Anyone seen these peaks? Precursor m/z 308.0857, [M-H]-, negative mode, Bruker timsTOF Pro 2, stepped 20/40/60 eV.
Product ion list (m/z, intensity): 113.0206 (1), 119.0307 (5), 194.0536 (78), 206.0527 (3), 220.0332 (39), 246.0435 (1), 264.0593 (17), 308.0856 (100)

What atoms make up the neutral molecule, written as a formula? C14H13F2N3O3
SMILES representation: O=C(Nc1cc(-c2c(F)cccc2F)[nH]n1)C1COCCO1
